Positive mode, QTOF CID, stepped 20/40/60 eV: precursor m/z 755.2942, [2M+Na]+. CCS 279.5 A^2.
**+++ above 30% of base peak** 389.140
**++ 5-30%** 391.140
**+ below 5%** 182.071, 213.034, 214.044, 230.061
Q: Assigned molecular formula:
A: C20H22N4OS
Q: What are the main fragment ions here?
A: 389.140 C20H22N4NaOS+
Q: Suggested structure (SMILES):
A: O=C(Nc1ccccc1)C(Sc1nnc(C)n1-c1ccccc1)C(C)C
